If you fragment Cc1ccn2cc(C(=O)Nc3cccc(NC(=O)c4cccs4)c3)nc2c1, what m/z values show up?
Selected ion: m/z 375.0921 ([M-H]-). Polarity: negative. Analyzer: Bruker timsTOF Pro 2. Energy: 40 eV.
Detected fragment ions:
82.996 [0.52] C4H3S- | 131.062 [0.47] C8H7N2- | 159.020 [0.30] C8H3N2O2- | 248.083 [0.03] C15H10N3O- | 263.093 [0.02] C15H11N4O- | 273.079 [0.05] C16H9N4O- | 291.090 [1.00] C16H11N4O2-
CCS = 198.6
